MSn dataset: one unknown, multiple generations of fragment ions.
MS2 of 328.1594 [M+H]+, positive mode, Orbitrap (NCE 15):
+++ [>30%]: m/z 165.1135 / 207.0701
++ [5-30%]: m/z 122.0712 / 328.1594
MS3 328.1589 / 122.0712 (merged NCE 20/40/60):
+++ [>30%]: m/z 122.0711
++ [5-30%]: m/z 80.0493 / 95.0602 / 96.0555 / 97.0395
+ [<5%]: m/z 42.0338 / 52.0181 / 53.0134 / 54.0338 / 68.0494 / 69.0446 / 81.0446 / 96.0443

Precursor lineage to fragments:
C17H22N5S+, minus C11H14N2S gives C6H8N3+
{"formula": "C17H21N5S", "smiles": "Cc1cc(C)cc(NC(=S)N2CCN(c3ncccn3)CC2)c1"}
